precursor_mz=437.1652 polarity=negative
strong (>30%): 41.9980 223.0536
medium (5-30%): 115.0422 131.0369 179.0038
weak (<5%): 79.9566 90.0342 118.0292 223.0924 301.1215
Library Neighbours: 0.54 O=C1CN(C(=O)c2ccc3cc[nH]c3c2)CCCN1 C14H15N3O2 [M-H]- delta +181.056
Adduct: [M-H]-
Neutral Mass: 438.1726
Formula: C23H26N4O3S
Diagnostic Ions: 41.9980 = cyanate
Smiles: CCn1c(C(=O)NCCc2c[nH]c3ccccc23)cc2cc(S(=O)(=O)N(C)C)ccc21
Name: 5-(DIMETHYLSULFAMOYL)-1-ETHYL-N-[2-(1H-INDOL-3-YL)ETHYL]-1H-INDOLE-2-CARBOXAMIDE
Instrument: Orbitrap ID-X
Collision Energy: 60% (normalized)
